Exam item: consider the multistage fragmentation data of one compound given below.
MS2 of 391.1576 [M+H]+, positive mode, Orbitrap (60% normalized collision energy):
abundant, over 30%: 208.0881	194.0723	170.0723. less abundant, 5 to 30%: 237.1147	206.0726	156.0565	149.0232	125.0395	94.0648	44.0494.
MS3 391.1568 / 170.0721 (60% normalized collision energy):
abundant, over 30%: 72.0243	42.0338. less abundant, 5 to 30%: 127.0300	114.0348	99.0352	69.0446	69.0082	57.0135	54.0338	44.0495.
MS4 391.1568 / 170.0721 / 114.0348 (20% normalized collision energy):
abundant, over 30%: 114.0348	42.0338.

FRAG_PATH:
C19H21F2N4O3+, minus C12H12FNO2 gives C7H9FN3O+, minus C2H4N2 gives C5H5FNO+
From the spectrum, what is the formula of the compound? C19H20F2N4O3. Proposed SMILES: Cc1nc(N2CC3CN(C(=O)COc4ccccc4F)CC3C2)[nH]c(=O)c1F.
